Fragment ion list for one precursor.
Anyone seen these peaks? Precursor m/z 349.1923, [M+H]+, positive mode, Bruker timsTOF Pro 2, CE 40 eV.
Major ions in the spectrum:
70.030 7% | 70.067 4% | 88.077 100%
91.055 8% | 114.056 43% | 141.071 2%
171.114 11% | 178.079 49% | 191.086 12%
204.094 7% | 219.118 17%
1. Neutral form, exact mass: 348.1838
2. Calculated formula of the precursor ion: C22H25N2O2+
3. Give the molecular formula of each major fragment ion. 219.118 C17H15+; 204.094 C16H12+; 191.086 C15H11+; 178.079 C14H10+; 171.114 C8H15N2O2+; 114.056 C5H8NO2+; 91.055 C7H7+; 88.077 C4H10NO+
4. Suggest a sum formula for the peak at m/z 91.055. C7H7+
5. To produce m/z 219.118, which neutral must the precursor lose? C5H10N2O2
6. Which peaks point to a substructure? 91.055 = benzyl/tropylium
7. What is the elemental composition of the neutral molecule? C22H24N2O2
8. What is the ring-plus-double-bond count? 12
9. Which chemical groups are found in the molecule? urea, benzene ring, morpholine
10. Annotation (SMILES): O=C(NCC1CC2c3ccccc3C1c1ccccc12)N1CCOCC1
